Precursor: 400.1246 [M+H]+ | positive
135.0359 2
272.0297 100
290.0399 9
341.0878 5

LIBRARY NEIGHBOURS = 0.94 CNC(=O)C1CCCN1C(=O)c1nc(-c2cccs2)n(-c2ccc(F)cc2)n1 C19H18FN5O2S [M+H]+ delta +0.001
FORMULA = C19H18FN5O2S
FRAGMENTS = 341.0878 C17H14FN4OS+; 272.0297 C13H7FN3OS+
SMILES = CNC(=O)C1CCCN1C(=O)c1nc(-c2cccs2)n(-c2cccc(F)c2)n1
INSTRUMENT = Bruker timsTOF Pro 2
COLLISION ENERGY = 40 eV
CCS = 193.3
